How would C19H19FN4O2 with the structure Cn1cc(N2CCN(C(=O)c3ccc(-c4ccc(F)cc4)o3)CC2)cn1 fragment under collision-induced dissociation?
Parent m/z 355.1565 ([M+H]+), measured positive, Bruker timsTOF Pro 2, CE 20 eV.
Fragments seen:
133.045 3 C9H6F+
165.114 5
189.035 100 C11H6FO2+
193.109 12
232.078 15 C13H11FNO2+
258.094 3 C15H13FNO2+
312.115 12 C17H15FN3O2+
355.157 77 C19H20FN4O2+
